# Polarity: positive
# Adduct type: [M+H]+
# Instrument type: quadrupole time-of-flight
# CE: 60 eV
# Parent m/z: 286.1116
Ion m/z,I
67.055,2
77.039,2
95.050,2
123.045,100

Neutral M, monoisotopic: 285.1035
Which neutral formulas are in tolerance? C12H17FN3O2P (+0.3 ppm), C11H13F2N5O2 (+2.1 ppm), C13H19NO4S (+3.0 ppm), C13H20ClN3S (-8.1 ppm), C10H23NO4S2 (-8.9 ppm); 25 CHNOPSFCl formulas within 10 ppm
Which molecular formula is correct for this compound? C13H19NO4S
Which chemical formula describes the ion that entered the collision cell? C13H20NO4S+
Assigned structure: Cc1cc(C)c(C(=O)N2CCC(C)S(=O)(=O)CC2)o1
